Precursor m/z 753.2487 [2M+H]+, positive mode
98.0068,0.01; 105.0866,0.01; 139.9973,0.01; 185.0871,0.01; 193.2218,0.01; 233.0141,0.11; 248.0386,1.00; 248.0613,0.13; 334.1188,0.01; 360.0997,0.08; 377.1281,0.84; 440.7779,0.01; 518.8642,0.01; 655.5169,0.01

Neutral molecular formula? C17H20N4O4S. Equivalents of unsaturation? 10. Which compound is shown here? (1-{3-methoxy-4-[(1,3-thiazol-4-yl)methoxy]benzoyl}pyrrolidin-3-yl)urea. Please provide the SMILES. COc1cc(C(=O)N2CCC(NC(N)=O)C2)ccc1OCc1cscn1. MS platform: Bruker timsTOF Pro 2. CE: 40 eV. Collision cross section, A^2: 256.9.
